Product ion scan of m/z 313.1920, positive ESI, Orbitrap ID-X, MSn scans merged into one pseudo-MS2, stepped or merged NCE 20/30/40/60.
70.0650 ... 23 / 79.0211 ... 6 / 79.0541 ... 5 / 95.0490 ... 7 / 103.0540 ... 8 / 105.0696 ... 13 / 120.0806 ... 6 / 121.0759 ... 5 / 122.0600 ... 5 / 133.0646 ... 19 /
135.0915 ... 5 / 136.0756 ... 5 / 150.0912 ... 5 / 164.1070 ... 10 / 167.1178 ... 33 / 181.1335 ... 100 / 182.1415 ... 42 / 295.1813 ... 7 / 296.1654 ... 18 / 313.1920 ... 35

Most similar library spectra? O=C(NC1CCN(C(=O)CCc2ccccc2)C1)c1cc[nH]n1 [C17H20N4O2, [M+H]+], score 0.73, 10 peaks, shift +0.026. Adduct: [M+H-H2O]+. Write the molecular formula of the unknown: C19H26N2O3. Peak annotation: 296.1654 C19H22NO2+, 182.1415 C10H18N2O+, 181.1335 C10H17N2O+, 167.1178 C9H15N2O+, 164.1070 C10H14NO+, 133.0646 C9H9O+, 105.0696 C8H9+, 70.0650 C4H8N+. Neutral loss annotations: H3N (ammonia) to 296.1654. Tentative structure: CC1(C)C2OCCCC2C1(N)C(=O)NC1c2ccccc2CC1O.
